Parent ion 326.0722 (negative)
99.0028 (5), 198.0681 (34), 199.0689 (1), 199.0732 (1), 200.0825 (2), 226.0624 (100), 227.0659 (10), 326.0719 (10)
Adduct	[M-H]-
Formula	C15H13N5O2S
Precursor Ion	C15H12N5O2S-
Smiles	Cc1nc(-c2cccnc2)[nH]c(=O)c1CC(=O)Nc1nccs1
Instrument	Bruker timsTOF Pro 2
Collision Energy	stepped 20/40/60 eV
Ccs	177.2
